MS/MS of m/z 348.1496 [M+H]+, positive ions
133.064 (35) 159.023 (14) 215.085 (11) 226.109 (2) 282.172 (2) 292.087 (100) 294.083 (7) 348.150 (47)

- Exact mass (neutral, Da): 347.1416
- Candidate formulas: C11H24F2N3O5P (+0.5 ppm), C14H15F2N9 (+1.4 ppm), C16H21N5O2S (+2.1 ppm), C16H26FNO2S2 (+9.9 ppm); 65 CHNOPSFCl formulas within 10 ppm
- Which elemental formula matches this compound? C16H21N5O2S
- Determine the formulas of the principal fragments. 292.087 C12H14N5O2S+; 215.085 C9H15N2O2S+
- Functional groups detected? aniline nitrogen, sulfonamide, benzene ring, imidazole, pyrazole
- Compound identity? N-(1H-1,3-benzodiazol-4-yl)-1-tert-butyl-3,5-dimethyl-1H-pyrazole-4-sulfonamide
- What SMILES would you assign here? Cc1nn(C(C)(C)C)c(C)c1S(=O)(=O)Nc1cccc2[nH]cnc12
- MS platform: Bruker timsTOF Pro 2
- CE: 20 eV
- CCS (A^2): 186.4
